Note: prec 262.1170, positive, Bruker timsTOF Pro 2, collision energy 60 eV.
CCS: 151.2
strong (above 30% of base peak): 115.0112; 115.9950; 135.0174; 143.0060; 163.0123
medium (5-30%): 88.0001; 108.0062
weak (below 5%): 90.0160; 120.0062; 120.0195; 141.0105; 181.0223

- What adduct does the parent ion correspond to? [M+H]+
- Assigned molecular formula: C11H14F3N3O
- Can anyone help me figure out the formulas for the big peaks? 163.0123 C5H2F3N2O+; 143.0060 C5HF2N2O+; 135.0174 C4H2F3N2+
- What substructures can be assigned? amide; imidazole; trifluoromethyl
- What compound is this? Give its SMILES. CC1(C)CCC1NC(=O)c1nc[nH]c1C(F)(F)F
